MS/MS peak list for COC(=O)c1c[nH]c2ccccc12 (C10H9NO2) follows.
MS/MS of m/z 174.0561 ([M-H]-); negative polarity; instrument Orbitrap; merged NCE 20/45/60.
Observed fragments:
'65.998': 166
'114.034': 33 "C8H4N-"
'115.042': 42 "C8H5N-"
'142.029': 172 "C9H4NO-"
'144.045': 45 "C9H6NO-"
'159.032': 77 "C9H5NO2-"
'174.056': 1000 "C10H8NO2-"
